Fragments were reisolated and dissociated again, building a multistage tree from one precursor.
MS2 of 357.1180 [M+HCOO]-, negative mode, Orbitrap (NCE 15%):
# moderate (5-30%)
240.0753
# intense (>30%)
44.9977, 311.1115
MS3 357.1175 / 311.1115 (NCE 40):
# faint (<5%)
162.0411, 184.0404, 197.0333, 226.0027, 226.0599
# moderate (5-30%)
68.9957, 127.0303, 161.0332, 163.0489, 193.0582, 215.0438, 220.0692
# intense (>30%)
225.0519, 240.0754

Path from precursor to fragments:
C15H16F3N4O3-, minus CH2O2 gives C14H14F3N4O-
Formula: C14H15F3N4O
Smiles: CCNC(=O)CN(C)c1nc(C(F)(F)F)nc2ccccc12
